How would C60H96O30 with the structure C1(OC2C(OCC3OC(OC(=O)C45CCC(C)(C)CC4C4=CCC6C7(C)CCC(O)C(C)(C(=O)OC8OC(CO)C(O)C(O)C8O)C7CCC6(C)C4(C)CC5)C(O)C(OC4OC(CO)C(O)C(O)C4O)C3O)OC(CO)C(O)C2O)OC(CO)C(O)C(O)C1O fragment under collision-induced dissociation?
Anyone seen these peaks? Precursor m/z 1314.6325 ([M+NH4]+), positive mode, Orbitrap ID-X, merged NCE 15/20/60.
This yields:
LARGE [30-100%]: 145.0492 [C6H9O4+], 325.1130 [C12H21O10+]
MEDIUM [5-30%]: 85.0281 [C4H5O2+], 97.0282 [C5H5O2+], 127.0385 [C6H7O3+], 163.0598 [C6H11O5+], 289.0923 [C12H17O8+], 441.3363, 487.1655
